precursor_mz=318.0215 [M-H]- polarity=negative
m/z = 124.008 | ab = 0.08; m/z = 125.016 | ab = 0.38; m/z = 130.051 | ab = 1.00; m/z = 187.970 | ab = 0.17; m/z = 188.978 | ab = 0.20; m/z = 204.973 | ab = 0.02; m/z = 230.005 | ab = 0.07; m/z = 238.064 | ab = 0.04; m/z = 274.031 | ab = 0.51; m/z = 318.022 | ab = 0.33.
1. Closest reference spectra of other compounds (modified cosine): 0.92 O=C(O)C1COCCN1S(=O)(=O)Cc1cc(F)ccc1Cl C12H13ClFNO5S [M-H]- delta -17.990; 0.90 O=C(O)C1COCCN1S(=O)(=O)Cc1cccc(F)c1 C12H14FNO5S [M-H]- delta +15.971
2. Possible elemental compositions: C12H14ClNO5S (+2.1 ppm), C11H11FNO7P (+9.6 ppm), C16H14ClNS2 (+9.9 ppm); 80 CHNOPSFCl formulas within 10 ppm
3. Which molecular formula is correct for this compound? C12H14ClNO5S
4. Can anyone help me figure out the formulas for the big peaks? 274.031 C11H13ClNO3S-, 130.051 C5H8NO3-, 125.016 C7H6Cl-
5. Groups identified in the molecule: carboxylic acid, sulfonamide, benzene ring, morpholine, aryl chloride
6. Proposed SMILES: O=C(O)C1COCCN1S(=O)(=O)Cc1ccccc1Cl
7. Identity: 4-[(2-chlorophenyl)methanesulfonyl]morpholine-3-carboxylic acid
8. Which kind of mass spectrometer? Bruker timsTOF Pro 2
9. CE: stepped 20/40/60 eV
10. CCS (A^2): 165.3
